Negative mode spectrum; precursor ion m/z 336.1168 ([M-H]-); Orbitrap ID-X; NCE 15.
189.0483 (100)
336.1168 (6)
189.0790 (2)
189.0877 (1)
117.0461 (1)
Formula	C19H19N3OS
Precursor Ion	C19H18N3OS-
Fragments	189.0483 C10H9N2S-
Smiles	Cc1cccc(NC(=O)Cc2csc(Nc3ccccc3)n2)c1C
